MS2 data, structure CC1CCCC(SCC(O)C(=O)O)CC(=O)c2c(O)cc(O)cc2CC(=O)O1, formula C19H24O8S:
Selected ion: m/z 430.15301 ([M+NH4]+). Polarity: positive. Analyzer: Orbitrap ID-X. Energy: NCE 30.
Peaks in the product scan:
81.06983 22
95.08559 19
123.04410 27
123.08050 82
169.04993 47
195.02911 24
203.07408 24
245.08466 100
